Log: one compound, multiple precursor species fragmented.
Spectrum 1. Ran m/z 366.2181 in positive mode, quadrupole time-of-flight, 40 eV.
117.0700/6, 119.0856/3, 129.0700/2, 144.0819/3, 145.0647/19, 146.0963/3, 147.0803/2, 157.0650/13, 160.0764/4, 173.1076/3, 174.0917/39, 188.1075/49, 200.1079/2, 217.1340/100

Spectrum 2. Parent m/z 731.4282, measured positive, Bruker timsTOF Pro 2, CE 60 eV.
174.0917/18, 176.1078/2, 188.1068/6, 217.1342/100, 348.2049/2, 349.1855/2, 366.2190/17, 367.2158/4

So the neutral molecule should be 365.2108 from 366.2181 as [M+H]+, 365.2105 from 731.4282 as [2M+H]+.
1. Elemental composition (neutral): C22H27N3O2
2. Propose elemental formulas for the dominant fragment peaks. from the [M+H]+ precursor, 217.1340 C13H17N2O+; 188.1075 C12H14NO+; 174.0917 C11H12NO+; 157.0650 C11H9O+; 145.0647 C10H9O+
3. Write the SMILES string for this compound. COc1ccccc1C1CNCCN1C(=O)c1ccc2c(c1)CCNCC2
